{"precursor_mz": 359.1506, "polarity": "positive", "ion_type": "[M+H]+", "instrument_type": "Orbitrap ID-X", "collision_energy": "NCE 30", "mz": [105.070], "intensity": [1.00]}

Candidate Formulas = C21H18N4O2 (+1.0 ppm), C10H20F6N4O3 (-1.8 ppm), C18H22ClF3N2 (+2.7 ppm); 42 CHNOPSFCl formulas within 5 ppm
Formula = C21H18N4O2
Fragments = 105.070 C8H9+
Smiles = Cc1ccccc1Cn1ccc(NC(=O)c2cc(-c3ccccc3)on2)n1
